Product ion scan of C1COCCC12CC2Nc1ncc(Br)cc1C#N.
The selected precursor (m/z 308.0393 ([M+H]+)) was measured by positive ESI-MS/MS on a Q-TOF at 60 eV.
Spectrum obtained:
<pre>
77.0394 | 50 (C6H5+)
79.0551 | 31 (C6H7+)
91.0545 | 29 (C7H7+)
101.0141 | 28 (C6HN2+)
119.0484 | 31
155.9450 | 100 (C5H3BrN+)
180.9400 | 70 (C6H2BrN2+)
182.9557 | 54 (C6H4BrN2+)
</pre>
